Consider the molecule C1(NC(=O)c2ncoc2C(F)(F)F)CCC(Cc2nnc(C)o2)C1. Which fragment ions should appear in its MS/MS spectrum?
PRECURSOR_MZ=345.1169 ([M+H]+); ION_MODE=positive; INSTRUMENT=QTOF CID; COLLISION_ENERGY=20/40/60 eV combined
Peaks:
data <- data.frame(mz = c(345.1176, 165.1029, 99.0558, 163.9958, 181.0224, 113.9990),
  i = c(1.000, 0.683, 0.217, 0.174, 0.031, 0.027),
  ion = c("C14H16F3N4O3+", NA, "C4H7N2O+", "C5HF3NO2+", "C5H4F3N2O2+", NA))
